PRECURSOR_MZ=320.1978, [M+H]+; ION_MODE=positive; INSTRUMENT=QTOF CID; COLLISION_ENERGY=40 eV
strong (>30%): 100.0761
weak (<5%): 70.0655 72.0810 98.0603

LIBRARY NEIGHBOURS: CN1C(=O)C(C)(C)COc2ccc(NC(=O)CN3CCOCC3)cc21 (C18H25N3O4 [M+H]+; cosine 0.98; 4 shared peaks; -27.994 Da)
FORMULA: C17H25N3O3
FRAGMENTS: 100.0761 C5H10NO+, 70.0655 C4H8N+
SMILES: CCN(CC)C(=O)c1cccc(NC(=O)CN2CCOCC2)c1
